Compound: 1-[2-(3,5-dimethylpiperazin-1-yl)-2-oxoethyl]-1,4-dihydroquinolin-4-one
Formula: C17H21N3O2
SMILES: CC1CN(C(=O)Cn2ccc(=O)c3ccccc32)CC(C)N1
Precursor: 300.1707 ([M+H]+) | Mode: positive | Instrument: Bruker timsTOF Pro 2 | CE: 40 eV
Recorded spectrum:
m/z 186.0555 <100>(C11H8NO2+) 113.1079 <72>(C6H13N2+) 158.0608 <60>(C10H8NO+) 84.0812 <31>(C5H10N+) 160.0763 <31>(C10H10NO+) 112.1001 <18>(C6H12N2+) 130.0658 <18>(C9H8N+) 300.1720 <16>(C17H22N3O2+) 111.0923 <8>(C6H11N2+) 132.0816 <7>(C9H10N+) 127.1234 <7>(C7H15N2+) 115.1236 <7>(C6H15N2+) 96.0815 <6>(C6H10N+) 132.0449 <6> 70.0663 <6>(C4H8N+) 98.0843 <5>(C5H10N2+) 97.0782 <4>(C5H9N2+) 146.0607 <2>(C9H8NO+) 72.0806 <2>(C4H10N+)
